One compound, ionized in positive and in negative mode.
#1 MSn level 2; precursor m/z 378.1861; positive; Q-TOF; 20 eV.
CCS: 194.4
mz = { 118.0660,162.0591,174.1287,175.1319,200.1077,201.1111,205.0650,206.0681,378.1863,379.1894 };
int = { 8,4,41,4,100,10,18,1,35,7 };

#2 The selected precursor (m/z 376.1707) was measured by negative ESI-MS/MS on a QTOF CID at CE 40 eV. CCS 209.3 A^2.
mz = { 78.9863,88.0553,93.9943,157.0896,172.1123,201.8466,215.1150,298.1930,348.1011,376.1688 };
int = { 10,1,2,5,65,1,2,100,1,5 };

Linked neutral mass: 377.1788 from 378.1861 as [M+H]+; 377.1780 from 376.1707 as [M-H]-
FORMULA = C19H27N3O3S
FRAGMENTS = from the [M+H]+ precursor, 200.1077 C13H14NO+, 174.1287 C12H16N+, 162.0591 C6H12NO2S+, 118.0660 C8H8N+
SMILES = CC(C)(C)c1ccc2cc(C(=O)NC3CCCN(S(C)(=O)=O)C3)[nH]c2c1
